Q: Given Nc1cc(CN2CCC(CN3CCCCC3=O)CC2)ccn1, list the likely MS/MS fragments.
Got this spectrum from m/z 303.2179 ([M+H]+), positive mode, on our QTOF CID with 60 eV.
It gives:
idx 质荷比 相对强度
1 204.150 187
2 166.124 48
3 123.080 40
4 122.097 57
5 112.076 72
6 110.097 194
7 108.081 47
8 107.061 589
9 100.076 41
10 98.097 91
11 96.082 50
12 95.062 708
13 94.066 82
14 84.082 484
15 82.066 91
16 81.071 42
17 80.051 1000
18 78.035 270
